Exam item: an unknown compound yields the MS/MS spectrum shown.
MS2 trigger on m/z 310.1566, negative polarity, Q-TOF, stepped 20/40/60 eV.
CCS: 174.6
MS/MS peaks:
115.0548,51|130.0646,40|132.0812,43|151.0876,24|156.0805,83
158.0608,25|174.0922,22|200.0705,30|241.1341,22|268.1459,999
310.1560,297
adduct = [M-H]-
formula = C18H21N3O2
smiles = CC(=O)N1Cc2ccccc2CC1C(=O)NCc1cccn1C
